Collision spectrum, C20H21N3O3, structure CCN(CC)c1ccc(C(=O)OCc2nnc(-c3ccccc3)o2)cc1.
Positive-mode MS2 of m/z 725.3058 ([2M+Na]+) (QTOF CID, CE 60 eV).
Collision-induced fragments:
162.1289 ... 0.10 <C11H16N+>
176.1081 ... 0.92 <C11H14NO+>
193.1123 ... 0.05
374.1473 ... 1.00 <C20H21N3NaO3+>
CCS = 272.4
